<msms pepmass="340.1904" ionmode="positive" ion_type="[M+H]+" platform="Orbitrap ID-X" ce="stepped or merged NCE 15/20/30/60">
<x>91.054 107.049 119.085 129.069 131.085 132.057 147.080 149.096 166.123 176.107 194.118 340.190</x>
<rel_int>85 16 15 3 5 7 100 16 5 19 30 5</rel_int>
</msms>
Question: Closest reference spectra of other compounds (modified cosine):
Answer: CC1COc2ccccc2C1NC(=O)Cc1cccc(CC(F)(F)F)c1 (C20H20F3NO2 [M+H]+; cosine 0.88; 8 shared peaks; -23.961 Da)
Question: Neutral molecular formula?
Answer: C21H25NO3
Question: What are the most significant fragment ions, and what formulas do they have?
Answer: 194.118 C11H16NO2+, 176.107 C11H14NO+, 149.096 C10H13O+, 147.080 C10H11O+, 132.057 C9H8O+, 119.085 C9H11+, 107.049 C7H7O+, 91.054 C7H7+
Question: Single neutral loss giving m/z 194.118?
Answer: C10H10O
Question: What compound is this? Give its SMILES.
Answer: CC(O)(CCc1ccccc1)C(=O)NC1CCCOc2ccccc21
